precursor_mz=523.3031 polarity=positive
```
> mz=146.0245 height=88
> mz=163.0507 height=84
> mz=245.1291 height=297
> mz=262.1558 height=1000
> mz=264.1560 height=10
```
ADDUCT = [2M+H]+
NEUTRAL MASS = 261.1477
FORMULA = C14H19N3O2
PRECURSOR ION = C28H39N6O4+
RDBE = 7
SMILES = c1c(NC(N)=O)cccc1C(=O)N1CCCC(C)C1
INSTRUMENT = Bruker timsTOF Pro 2
COLLISION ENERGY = 20/40/60 eV combined
CCS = 223.2
